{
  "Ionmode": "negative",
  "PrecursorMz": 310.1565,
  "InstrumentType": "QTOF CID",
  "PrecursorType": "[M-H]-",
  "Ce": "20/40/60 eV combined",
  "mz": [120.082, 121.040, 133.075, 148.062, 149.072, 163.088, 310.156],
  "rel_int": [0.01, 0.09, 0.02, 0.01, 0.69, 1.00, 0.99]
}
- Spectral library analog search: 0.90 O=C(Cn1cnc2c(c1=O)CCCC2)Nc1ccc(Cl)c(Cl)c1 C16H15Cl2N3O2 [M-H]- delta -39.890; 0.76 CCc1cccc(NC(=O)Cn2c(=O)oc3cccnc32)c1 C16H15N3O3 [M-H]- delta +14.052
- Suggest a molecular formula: C18H21N3O2
- Compute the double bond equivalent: 10
- Please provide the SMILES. Cc1ccc(C)c(NC(=O)Cn2cnc3c(c2=O)CCCC3)c1
- Compound: N-(2,5-dimethylphenyl)-2-(4-oxo-3,4,5,6,7,8-hexahydroquinazolin-3-yl)acetamide
